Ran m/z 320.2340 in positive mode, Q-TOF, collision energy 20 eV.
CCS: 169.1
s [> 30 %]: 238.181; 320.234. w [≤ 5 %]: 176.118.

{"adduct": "[M+H]+", "neutral_mass": "319.2260", "formula": "C18H29N3O2", "fragments": "238.181 C14H24NO2+", "groups": "amide; pyrrolidine; imidazole", "smiles": "Cc1nccn1CC1CCCN1C(=O)CCCC1CCOCC1"}
